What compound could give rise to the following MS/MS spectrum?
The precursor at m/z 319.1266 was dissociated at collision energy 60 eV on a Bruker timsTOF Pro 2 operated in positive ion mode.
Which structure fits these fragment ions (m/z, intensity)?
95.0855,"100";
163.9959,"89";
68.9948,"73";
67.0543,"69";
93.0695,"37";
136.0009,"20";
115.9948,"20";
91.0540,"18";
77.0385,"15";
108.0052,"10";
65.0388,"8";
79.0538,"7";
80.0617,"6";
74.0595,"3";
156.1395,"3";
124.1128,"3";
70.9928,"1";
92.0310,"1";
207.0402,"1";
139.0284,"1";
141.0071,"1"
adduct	[M+H]+
neutral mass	318.1191
formula	C14H17F3N2O3
smiles	O=C(c1conc1C(F)(F)F)N1CCOC2(CCCCC2)C1
